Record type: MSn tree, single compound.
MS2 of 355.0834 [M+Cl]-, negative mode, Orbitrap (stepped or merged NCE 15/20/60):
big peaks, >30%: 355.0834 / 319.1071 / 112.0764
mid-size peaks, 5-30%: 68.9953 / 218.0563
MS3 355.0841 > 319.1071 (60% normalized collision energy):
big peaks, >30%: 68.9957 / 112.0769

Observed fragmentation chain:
C14H16ClF4N2O2- -(ClH)-> C14H15F4N2O2-
Formula: C14H16F4N2O2
Smiles: O=C(Nc1cccc(F)c1)N1CCC(C(O)C(F)(F)F)CC1
